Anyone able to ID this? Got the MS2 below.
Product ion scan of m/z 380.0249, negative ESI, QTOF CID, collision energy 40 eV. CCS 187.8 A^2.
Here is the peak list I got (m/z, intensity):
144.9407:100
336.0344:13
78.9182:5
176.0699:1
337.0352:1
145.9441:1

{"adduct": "[M-H]-", "neutral_mass": "381.0324", "neutral_losses": "CO2 (carbon dioxide) to 336.0344", "diagnostic_ions": "78.9182 = bromide", "formula": "C15H16BrN3O4", "groups": "carboxylic acid; amide; piperidine; furan; pyrazole; aryl bromide", "smiles": "O=C(c1ccc(Cn2cc(Br)cn2)o1)N1CCCCC1C(=O)O", "name": "1-{5-[(4-bromo-1H-pyrazol-1-yl)methyl]furan-2-carbonyl}piperidine-2-carboxylic acid"}
